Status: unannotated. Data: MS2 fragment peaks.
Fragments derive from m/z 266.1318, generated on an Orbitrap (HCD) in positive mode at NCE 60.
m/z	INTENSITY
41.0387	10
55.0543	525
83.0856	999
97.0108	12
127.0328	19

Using [M+H]+, the arithmetic 266.1318 - 1.0073 gives 265.1245 Da for M.
Taking C13H19N3OS from the 5 candidates at 5 ppm (-1.4 ppm error, RDBE 6).
Major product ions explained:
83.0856 C6H11+, loss of C7H9N3OS
55.0543 C4H7+, loss of C9H13N3OS
Taken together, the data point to CC1(C(=O)Nc2nc3c(s2)CNCC3)CCCC1 (C13H19N3OS).
